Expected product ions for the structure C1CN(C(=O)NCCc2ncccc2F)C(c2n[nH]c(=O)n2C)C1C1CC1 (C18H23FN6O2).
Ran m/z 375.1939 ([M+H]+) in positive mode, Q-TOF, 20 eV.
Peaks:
Masse 110.097 Int. 0.106 C7H12N+
Masse 167.062 Int. 0.602 C8H8FN2O+
Masse 209.141 Int. 1.000
Masse 375.194 Int. 0.208 C18H24FN6O2+
